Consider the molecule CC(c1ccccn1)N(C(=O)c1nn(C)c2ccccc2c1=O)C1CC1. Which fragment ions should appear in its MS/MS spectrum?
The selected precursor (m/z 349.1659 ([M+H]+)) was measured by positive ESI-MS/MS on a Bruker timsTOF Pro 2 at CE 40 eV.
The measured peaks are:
LARGE, 30-100% | 159.0561	187.0510
MEDIUM, 5-30% | 106.0658	226.0983
SMALL, 0-5% | 104.0503	186.0662
